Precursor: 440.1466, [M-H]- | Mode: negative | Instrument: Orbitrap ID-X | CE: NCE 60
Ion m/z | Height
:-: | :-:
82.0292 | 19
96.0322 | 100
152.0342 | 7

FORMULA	C22H23N3O7
SMILES	COc1cc(NC(=O)C2C3C=CC4(CN(c5cc(C)on5)C(=O)C24)O3)cc(OC)c1OC
